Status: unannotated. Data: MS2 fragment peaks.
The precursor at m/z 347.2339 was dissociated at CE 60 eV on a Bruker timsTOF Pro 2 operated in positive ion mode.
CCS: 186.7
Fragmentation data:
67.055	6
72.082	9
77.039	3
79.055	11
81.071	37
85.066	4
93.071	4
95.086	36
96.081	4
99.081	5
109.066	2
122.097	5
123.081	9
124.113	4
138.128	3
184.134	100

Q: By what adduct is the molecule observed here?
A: [M+H]+
Q: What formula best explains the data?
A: C20H30N2O3
Q: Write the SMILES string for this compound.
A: Cc1ccccc1CCNC(=O)C(C)N1CCCC(CCC(=O)O)C1
Q: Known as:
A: 3-[1-(1-{[2-(2-methylphenyl)ethyl]carbamoyl}ethyl)piperidin-3-yl]propanoic acid
